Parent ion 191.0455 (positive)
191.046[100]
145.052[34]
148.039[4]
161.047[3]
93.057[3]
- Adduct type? [M+H]+
- Possible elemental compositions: C9H6N2O3 (+2.0 ppm), C4H9F3N2OS (-2.9 ppm), C7H8F2N2S (+3.1 ppm), C6H7FN2O4 (-4.0 ppm)
- Proposed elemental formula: C9H6N2O3
- Annotate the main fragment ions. 145.052 C9H7NO+
- What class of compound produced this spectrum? Organoheterocyclic compounds > Quinolines and derivatives > Nitroquinolines and derivatives
- Compound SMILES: c1(O)ccc([N+](=O)[O-])c2cccnc12
- Record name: Nitroxoline
- Instrument: Orbitrap ID-X
- Energy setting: 20% (normalized)
